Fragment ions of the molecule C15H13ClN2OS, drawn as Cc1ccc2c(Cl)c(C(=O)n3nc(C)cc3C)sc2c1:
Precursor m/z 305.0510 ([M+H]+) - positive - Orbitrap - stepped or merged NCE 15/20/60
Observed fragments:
137.015	5
145.011	2
146.018	6
180.987	47
208.982	100
